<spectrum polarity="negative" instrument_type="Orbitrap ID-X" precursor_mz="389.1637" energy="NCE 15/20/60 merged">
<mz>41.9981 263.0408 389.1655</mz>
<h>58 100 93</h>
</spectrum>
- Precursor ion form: [M+Cl]-
- Neutral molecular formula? C21H26N2O3
- Compound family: Alkaloids and derivatives / Yohimbine alkaloids
- Pathway/superclass/class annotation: Alkaloids; Tryptophan alkaloids
- 2D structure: O=C(OC)C1C(O)CCC2CN3CCc4c([nH]c5ccccc45)C3CC21
- Which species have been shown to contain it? Catharanthus roseus, Rauvolfia serpentina and 36 more
